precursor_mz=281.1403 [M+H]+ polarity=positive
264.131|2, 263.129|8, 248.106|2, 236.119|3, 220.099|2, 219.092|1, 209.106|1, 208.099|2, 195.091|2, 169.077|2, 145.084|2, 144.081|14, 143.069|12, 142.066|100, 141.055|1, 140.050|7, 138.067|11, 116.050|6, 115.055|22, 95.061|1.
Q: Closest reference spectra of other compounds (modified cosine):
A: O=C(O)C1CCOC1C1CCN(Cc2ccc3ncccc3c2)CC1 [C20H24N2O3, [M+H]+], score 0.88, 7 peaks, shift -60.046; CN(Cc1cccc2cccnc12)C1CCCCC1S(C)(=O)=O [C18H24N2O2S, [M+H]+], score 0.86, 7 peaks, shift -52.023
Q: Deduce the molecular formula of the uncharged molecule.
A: C16H16N4O
Q: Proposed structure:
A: Cc1cc(C(=O)Nc2cnn(C)c2C)nc2ccccc12
Q: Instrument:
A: Bruker timsTOF Pro 2
Q: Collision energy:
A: 40 eV
Q: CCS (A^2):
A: 171.9
